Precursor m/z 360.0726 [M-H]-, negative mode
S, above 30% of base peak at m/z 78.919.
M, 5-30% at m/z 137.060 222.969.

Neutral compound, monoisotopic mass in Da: 361.0790
Based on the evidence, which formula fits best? C17H20BrN3O
What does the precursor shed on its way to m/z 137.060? C11H12Br
Can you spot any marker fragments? 78.919 = bromide
Index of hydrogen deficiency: 9
Which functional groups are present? amide; benzene ring; pyrazole; aryl bromide
Name: 5-(4-bromophenyl)-N-cyclohexyl-N-methyl-1H-pyrazole-3-carboxamide
Enter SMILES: CN(C(=O)c1cc(-c2ccc(Br)cc2)[nH]n1)C1CCCCC1
Instrument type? Bruker timsTOF Pro 2
CE: 60 eV
CCS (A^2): 186.8
